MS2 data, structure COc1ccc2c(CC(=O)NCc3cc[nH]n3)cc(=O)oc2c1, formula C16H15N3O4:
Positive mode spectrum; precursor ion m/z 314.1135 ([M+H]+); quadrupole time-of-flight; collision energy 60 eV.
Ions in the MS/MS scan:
5-30%: [102.047 [C8H6+]	133.065 [C9H9O+]	145.065 [C10H9O+]	146.037	174.032]
above 30% of base peak: [81.045 [C4H5N2+]	118.042 [C6H4N3+]	161.060 [C10H9O2+]]
Collision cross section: 171.8
